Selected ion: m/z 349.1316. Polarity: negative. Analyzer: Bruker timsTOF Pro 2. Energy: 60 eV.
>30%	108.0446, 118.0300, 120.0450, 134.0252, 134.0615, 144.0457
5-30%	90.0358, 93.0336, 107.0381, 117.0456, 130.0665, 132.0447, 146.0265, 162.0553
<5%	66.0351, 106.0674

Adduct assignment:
[M-H]-
What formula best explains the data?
C19H18N4O3
Label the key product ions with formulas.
146.0265 C8H4NO2-; 144.0457 C9H6NO-; 134.0615 C8H8NO-; 134.0252 C7H4NO2-; 130.0665 C9H8N-; 120.0450 C7H6NO-; 118.0300 C7H4NO-; 117.0456 C7H5N2-
What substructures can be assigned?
amide; lactam; benzene ring; pyridine; imidazole
Output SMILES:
CC1Oc2ccccc2N(CC(=O)NCc2ccn3ccnc3c2)C1=O
